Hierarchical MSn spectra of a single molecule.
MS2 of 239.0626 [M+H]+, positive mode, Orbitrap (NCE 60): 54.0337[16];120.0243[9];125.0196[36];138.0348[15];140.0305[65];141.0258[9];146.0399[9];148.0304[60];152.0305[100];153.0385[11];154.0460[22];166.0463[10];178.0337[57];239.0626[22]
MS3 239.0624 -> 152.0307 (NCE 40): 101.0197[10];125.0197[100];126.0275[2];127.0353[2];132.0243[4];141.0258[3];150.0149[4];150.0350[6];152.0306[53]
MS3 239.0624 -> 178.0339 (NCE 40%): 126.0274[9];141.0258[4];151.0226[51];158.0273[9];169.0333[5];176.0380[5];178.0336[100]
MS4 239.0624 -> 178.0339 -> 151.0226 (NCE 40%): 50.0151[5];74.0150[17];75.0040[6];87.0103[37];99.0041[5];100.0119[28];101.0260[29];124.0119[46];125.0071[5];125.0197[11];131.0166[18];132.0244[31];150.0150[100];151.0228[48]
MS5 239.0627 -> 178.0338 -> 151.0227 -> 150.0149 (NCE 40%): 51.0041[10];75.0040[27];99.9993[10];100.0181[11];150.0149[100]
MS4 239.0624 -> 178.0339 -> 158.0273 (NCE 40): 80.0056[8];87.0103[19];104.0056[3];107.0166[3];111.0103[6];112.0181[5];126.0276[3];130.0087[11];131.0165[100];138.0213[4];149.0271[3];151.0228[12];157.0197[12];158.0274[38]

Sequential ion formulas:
C11H9F2N2O2+ -(C2H5O2)-> C9H4F2N2+ -(CHN)-> C8H3F2N+ -(H)-> C8H2F2N+
C11H9F2N2O2+ -(C2H5O2)-> C9H4F2N2+ -(FH)-> C9H3FN2+
Formula: C11H8F2N2O2
Smiles: c1ccc(F)c(-n2nc(C(=O)O)cc2C)c1F
